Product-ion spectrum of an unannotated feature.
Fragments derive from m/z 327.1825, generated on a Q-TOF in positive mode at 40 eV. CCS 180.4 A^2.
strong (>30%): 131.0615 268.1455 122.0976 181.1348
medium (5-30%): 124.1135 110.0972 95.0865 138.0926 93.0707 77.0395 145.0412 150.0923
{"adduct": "[M+H]+", "formula": "C18H22N4O2", "smiles": "o1nc(-c2ccccc2)nc1C12CCCC1CN(CC(=O)NC)C2", "name": "2-[(3aS,6aS)-3a-(3-phenyl-1,2,4-oxadiazol-5-yl)-octahydrocyclopenta[c]pyrrol-2-yl]-N-methylacetamide"}
